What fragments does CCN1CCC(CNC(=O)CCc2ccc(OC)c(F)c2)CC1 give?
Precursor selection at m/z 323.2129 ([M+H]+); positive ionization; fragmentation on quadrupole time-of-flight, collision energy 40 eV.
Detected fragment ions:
above 30% of base peak	126.1282,139.0560
5-30%	323.2142,124.1126,98.0968
below 5%	153.0714
